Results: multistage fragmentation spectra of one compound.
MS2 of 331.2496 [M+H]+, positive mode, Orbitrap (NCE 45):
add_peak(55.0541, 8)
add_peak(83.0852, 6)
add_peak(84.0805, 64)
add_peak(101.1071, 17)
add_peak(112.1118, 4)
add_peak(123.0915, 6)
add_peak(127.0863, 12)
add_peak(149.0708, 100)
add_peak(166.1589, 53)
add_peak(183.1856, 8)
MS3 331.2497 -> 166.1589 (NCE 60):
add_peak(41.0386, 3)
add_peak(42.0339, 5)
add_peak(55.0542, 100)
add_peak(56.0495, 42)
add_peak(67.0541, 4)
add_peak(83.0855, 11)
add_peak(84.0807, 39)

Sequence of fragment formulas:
C19H31N4O+ -(C8H11N3O)-> C11H20N+
Question: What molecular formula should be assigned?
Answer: C19H30N4O
Question: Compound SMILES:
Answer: Cc1ccc(NC(=O)NCC2CCCN2C2CCCCC2)c(C)n1
